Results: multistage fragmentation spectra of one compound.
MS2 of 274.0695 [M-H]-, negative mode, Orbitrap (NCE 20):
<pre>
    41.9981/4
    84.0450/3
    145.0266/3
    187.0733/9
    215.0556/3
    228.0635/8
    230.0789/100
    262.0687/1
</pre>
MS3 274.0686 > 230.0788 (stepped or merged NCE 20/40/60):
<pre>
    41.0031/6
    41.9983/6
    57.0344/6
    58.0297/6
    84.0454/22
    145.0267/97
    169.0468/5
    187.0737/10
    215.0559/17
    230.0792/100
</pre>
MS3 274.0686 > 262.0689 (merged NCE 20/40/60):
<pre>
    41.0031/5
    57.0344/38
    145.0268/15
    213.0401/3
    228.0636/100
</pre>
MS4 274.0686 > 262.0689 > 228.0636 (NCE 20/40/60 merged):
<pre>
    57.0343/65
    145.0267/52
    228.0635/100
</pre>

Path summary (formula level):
C12H11F3NO3- -(CO2)-> C11H11F3NO-
C12H11F3NO3- -(C)-> C11H11F3NO3- -(H2O2)-> C11H9F3NO-
Formula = C12H12F3NO3
Smiles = N(C(C)=O)C(C)(C(=O)O)c1cccc(C(F)(F)F)c1
